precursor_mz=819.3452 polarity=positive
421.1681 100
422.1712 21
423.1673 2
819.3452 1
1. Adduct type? [2M+Na]+
2. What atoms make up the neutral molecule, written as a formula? C21H26N4O2S
3. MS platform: Bruker timsTOF Pro 2
4. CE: 20/40/60 eV combined
5. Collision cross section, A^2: 273.6
